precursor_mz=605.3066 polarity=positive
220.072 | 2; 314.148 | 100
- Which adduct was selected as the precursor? [2M+Na]+
- Neutral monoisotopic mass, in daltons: 291.1583
- What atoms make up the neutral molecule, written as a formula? C15H21N3O3
- Precursor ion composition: C30H42N6NaO6+
- Present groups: amide; alcohol; pyridine; piperidine
- Best-matching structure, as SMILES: CC(C)c1ccc(C(=O)N2CCC(O)(C(N)=O)CC2)cn1
- Which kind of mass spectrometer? Bruker timsTOF Pro 2
- Energy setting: stepped 20/40 eV
- Collision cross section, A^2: 245.6
